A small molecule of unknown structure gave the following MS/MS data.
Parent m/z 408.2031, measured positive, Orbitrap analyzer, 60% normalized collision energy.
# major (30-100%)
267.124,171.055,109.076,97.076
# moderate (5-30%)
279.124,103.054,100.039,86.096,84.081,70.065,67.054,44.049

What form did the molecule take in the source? [M+H]+. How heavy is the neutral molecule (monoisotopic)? 407.1957. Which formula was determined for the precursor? C22H26N5O3+. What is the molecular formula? C22H25N5O3. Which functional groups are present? amide, benzene ring, pyrazole, pyrimidine. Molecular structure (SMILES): Cc1cc(C)n(-c2nc(-c3ccccc3)cc(=O)n2CC(=O)NCC2CCCO2)n1.
